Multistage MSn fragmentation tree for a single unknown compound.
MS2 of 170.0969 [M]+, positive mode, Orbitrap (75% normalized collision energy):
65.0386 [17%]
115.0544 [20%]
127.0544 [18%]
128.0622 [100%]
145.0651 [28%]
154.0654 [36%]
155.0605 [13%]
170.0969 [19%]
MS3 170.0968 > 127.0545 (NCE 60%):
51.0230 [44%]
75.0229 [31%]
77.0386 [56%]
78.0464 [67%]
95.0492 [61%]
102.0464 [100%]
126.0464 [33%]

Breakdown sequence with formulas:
C12H12N+ -(C2H5N)-> C10H7+
Q: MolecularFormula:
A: C12H12N+
Q: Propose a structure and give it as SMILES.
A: c1(-c2ccccc2)cc[n+](C)cc1
Q: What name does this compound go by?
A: Cyperquat
